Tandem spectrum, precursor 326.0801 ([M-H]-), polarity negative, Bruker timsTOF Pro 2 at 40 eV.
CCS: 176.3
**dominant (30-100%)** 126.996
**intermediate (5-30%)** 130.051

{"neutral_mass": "327.0874", "candidate_formulas": "C15H18ClNO5 (+0.1 ppm), C10H15F2N3O7 (-1.3 ppm), C13H14FN3O6 (+2.2 ppm), C16H19ClFNOS (+4.2 ppm); 68 CHNOPSFCl formulas within 10 ppm", "formula": "C15H18ClNO5", "precursor_ion": "C15H17ClNO5-", "fragments": "130.051 C5H8NO3-; 126.996 C6H4ClO-", "smiles": "O=C(O)C1COCCN1C(=O)CCCOc1ccccc1Cl"}
